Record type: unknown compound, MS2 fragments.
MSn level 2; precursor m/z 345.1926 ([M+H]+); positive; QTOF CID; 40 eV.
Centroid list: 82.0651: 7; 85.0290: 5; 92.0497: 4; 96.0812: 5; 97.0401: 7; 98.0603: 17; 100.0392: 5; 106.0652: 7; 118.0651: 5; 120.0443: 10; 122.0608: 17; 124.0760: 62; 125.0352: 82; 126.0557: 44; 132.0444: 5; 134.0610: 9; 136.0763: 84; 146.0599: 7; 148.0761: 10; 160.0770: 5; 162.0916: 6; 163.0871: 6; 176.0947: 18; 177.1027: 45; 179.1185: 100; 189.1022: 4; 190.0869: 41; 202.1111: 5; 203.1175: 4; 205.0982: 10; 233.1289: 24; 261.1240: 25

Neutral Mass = 344.1848
Precursor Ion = C18H25N4O3+
Fragments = 233.1289 C13H17N2O2+; 190.0869 C11H12NO2+; 179.1185 C10H15N2O+; 177.1027 C10H13N2O+; 176.0947 C10H12N2O+; 136.0763 C8H10NO+; 125.0352 C5H5N2O2+; 124.0760 C7H10NO+
Formula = C18H24N4O3
Rdbe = 9
Groups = amide; phenol; aniline nitrogen; benzene ring; piperazine
Smiles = CC(C)c1noc(CCC(=O)N2CCN(c3ccccc3O)CC2)n1
